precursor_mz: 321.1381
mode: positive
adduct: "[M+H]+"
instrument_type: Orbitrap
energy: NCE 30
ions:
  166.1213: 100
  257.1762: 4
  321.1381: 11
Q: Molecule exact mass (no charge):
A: 320.1307
Q: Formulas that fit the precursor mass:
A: C15H20N4O2S (+0.4 ppm), C14H22ClFN2O3 (+1.6 ppm), C9H23Cl2FN6O (+4.3 ppm); 24 CHNOPSFCl formulas within 5 ppm
Q: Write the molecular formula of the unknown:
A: C15H20N4O2S
Q: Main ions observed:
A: 166.1213 C8H14N4+
Q: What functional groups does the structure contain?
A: sulfonamide; benzene ring; pyrimidine
Q: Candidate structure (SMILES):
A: Cc1nc(N(C)C)nc(C)c1NS(=O)(=O)Cc1ccccc1
